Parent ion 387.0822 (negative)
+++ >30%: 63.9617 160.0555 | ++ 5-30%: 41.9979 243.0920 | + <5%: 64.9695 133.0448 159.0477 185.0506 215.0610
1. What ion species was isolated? [M-H]-
2. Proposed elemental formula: C19H17FN2O4S
3. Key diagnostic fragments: 41.9979 = cyanate
4. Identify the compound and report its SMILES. O=C(c1cc(-c2ccc(F)cc2)c[nH]1)N1CC(S(=O)(=O)Cc2ccco2)C1
5. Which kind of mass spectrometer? Orbitrap ID-X
6. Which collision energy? NCE 60
